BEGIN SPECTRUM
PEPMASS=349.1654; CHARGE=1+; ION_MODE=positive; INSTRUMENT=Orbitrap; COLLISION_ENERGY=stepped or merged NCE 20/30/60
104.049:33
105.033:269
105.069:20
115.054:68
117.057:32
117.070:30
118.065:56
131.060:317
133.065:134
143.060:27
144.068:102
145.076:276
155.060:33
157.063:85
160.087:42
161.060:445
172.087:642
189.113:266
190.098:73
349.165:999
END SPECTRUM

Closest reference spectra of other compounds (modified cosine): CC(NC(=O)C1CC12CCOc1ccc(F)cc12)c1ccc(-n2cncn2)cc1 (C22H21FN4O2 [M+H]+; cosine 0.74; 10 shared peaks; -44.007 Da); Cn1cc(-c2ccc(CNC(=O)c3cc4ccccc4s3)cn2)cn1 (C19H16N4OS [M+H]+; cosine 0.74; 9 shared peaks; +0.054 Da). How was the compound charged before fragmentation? [M+H]+. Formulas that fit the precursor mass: C20H20N4O2 (-1.4 ppm), C13H17FN10O (+3.0 ppm), C17H26F2O3S (+3.0 ppm); 32 CHNOPSFCl formulas within 5 ppm. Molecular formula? C20H20N4O2. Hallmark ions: 105.033 = benzoyl. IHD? 13. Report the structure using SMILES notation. Cn1cc(-c2ncccc2CNC(=O)CCC(=O)c2ccccc2)cn1.
